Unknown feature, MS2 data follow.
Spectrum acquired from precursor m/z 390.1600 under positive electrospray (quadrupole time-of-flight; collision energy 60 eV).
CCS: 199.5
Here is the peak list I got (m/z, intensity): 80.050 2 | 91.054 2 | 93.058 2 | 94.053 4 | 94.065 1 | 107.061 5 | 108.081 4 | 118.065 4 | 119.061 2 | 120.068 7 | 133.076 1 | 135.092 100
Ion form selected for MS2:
[M+H]+
Proposed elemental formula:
C18H23N5O3S
Deduced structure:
CN(Cc1cn2c(n1)CCCC2)S(=O)(=O)c1ccc2c(c1)n(C)c(=O)n2C
